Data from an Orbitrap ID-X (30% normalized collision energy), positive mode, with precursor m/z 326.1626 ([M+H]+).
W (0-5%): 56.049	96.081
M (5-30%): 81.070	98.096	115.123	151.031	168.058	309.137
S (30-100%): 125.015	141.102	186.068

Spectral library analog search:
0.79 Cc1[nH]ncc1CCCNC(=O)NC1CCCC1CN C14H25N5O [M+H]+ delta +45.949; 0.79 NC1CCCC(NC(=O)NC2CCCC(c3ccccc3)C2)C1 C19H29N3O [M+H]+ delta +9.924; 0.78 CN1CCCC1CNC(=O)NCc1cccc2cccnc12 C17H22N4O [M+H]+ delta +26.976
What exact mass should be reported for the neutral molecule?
325.1557
Formula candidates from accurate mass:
C15H24N3O3P (-0.6 ppm), C16H24ClN3O2 (-1.2 ppm), C11H25Cl2N7 (+1.5 ppm), C14H28FNO2S2 (+2.4 ppm); 14 CHNOPSFCl formulas within 5 ppm
Molecular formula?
C16H24ClN3O2
Parent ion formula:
C16H25ClN3O2+
Formula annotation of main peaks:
186.068 C9H13ClNO+; 151.031 C9H8Cl+; 141.102 C7H13N2O+; 125.015 C7H6Cl+; 98.096 C6H12N+
Substructure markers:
125.015 = chlorobenzyl
Elucidated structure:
NC1CCCC1CNC(=O)NCC(CO)c1ccc(Cl)cc1
